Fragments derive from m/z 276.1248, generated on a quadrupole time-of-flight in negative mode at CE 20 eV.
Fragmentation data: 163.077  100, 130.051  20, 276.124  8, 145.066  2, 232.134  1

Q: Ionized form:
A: [M-H]-
Q: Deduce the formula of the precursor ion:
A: C15H18NO4-
Q: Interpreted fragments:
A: 130.051 C5H8NO3-
Q: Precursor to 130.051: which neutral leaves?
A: C10H10O
Q: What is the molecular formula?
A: C15H19NO4
Q: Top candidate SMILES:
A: CC(CC(=O)N1CCOCC1C(=O)O)c1ccccc1
